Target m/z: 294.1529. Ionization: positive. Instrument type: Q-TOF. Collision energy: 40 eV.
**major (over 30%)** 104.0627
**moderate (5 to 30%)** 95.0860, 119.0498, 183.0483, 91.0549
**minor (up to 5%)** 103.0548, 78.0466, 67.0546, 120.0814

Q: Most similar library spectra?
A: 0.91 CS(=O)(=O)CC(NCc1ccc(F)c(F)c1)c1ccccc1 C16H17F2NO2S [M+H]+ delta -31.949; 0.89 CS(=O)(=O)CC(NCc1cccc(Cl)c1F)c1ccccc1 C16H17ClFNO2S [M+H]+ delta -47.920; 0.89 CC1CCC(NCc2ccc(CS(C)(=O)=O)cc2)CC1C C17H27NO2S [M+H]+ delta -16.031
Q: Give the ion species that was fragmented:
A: [M+H]+
Q: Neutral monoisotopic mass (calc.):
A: 293.1449
Q: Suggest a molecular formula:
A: C16H23NO2S
Q: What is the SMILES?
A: C1(NCc2ccc(CS(C)(=O)=O)cc2)CC2CCC1C2
Q: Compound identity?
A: N-{[4-(methanesulfonylmethyl)phenyl]methyl}bicyclo[2.2.1]heptan-2-amine
